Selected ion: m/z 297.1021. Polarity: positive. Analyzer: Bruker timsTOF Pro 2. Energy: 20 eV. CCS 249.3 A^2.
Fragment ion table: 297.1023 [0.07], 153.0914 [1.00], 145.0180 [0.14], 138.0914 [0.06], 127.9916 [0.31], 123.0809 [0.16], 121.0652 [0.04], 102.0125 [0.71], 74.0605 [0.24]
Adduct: [M+H]+
Formula: C12H16N4O3S
Smiles: CCc1ccc(C(COC)NC(=O)Nc2nncs2)o1
Name: 3-[1-(5-ethylfuran-2-yl)-2-methoxyethyl]-1-(1,3,4-thiadiazol-2-yl)urea
